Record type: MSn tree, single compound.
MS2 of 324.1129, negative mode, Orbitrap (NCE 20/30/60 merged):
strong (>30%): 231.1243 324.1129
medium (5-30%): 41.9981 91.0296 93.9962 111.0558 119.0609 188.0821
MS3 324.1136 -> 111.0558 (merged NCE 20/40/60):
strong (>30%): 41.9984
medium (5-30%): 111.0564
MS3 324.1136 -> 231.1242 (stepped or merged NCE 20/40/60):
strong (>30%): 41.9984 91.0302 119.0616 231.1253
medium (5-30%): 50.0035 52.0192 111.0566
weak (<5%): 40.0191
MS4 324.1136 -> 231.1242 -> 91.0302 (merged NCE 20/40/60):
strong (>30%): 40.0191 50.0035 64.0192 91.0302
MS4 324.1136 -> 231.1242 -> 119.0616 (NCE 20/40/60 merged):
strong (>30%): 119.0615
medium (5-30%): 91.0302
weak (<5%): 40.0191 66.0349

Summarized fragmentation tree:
C13H18N5O3S- -(C8H11N3O2S)-> C5H7N2O-
C13H18N5O3S- -(CH3NO2S)-> C12H15N4O- -(C7H12N2O)-> C5H3N2-
C13H18N5O3S- -(CH3NO2S)-> C12H15N4O- -(C5H8N2O)-> C7H7N2-
What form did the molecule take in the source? [M-H]-
Empirical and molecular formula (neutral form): C13H19N5O3S
Any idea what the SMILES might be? CNS(=O)(=O)N1CCN(C(=O)c2ccnc(C3CC3)n2)CC1
